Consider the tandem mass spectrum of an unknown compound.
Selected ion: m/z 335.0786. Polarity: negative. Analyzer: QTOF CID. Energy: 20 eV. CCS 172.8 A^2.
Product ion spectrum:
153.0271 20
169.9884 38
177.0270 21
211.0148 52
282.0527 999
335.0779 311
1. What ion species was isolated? [M-H]-
2. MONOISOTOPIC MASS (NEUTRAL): 336.0856
3. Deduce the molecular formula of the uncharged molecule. C15H14F2N4OS
4. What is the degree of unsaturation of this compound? 10
5. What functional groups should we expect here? amide, aniline nitrogen, nitrile, benzene ring, thiazole, aryl fluoride
6. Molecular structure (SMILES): CCN(CCC#N)C(=O)c1csc(Nc2cc(F)cc(F)c2)n1
